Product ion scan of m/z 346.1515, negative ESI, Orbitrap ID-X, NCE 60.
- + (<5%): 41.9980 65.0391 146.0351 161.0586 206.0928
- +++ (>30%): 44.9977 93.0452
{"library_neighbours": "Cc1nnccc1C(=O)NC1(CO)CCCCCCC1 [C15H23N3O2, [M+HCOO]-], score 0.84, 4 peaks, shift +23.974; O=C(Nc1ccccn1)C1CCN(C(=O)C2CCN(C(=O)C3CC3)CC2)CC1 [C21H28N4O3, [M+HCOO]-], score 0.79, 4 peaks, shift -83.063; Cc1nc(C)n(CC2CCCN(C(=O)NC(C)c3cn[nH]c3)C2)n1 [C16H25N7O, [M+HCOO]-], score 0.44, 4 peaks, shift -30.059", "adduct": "[M+HCOO]-", "candidate_formulas": "C15H27NOS2 (-0.4 ppm), C10H20ClN9 (+0.9 ppm), C15H19N5O2 (-1.9 ppm); 11 CHNOPSFCl formulas within 5 ppm", "formula": "C15H19N5O2", "fragments": "93.0452 C5H5N2-; 65.0391 C5H5-", "diagnostic_ions": "41.9980 = cyanate", "smiles": "Cc1nnccc1C(=O)NCC1(c2cnn(C)c2)CCCO1"}
